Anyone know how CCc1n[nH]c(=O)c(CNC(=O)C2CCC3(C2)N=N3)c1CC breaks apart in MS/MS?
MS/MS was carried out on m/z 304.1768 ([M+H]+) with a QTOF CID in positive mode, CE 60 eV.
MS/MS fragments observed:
#MZ	RA
65.040	22
67.055	73
80.051	18
82.066	28
83.062	15
92.050	29
95.050	29
109.077	93
122.085	17
137.108	100
149.071	63
165.104	26
